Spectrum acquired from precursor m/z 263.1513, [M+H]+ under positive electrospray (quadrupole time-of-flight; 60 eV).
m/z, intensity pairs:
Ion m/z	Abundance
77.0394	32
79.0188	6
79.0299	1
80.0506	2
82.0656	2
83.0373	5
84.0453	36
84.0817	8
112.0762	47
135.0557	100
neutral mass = 262.1430
precursor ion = C13H19N4O2+
fragments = 135.0557 C7H7N2O+; 112.0762 C6H10NO+; 84.0817 C5H10N+; 84.0453 C4H6NO+; 79.0188 C5H3O+
formula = C13H18N4O2
rdbe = 7
groups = amide, lactam, pyrazole
smiles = CCN1CC(NC(=O)c2cc3n(n2)CCC3)CC1=O
